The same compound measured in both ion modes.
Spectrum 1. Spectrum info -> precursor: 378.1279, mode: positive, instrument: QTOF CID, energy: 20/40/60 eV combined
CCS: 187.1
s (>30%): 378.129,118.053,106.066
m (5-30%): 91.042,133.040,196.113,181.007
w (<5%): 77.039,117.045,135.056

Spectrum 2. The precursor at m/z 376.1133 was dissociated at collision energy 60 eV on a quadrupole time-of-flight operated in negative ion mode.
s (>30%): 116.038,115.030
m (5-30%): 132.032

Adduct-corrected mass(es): 377.1206 from 378.1279 as [M+H]+, 377.1206 from 376.1133 as [M-H]-.
Elemental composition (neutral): C21H19N3O2S
What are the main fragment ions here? from the [M+H]+ precursor, 196.113 C14H14N+; 181.007 C7H5N2O2S+; 118.053 C7H6N2+; 106.066 C7H8N+; 91.042 C6H5N+
Annotation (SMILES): O=S(=O)(c1c[nH]c2ncccc12)N(CCc1ccccc1)c1ccccc1
